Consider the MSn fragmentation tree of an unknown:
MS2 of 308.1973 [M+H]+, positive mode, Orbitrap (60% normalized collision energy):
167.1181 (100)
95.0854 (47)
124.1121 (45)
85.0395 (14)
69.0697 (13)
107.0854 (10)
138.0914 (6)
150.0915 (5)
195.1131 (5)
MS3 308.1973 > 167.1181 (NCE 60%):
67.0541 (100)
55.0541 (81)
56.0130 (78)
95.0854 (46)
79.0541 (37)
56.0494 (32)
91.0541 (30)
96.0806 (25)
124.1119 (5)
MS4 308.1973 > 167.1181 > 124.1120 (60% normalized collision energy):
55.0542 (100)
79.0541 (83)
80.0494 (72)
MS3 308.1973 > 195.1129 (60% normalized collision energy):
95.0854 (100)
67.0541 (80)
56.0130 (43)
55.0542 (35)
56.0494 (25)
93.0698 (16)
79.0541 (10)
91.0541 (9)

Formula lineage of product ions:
C16H26N3O3+ -(C7H11NO2)-> C9H15N2O+ -(CHNO)-> C8H14N+
C16H26N3O3+ -(C6H11NO)-> C10H15N2O2+
Candidate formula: C16H25N3O3
Can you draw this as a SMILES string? CC1CCCCC12NC(=O)N(CC(=O)NC1CCCC1)C2=O
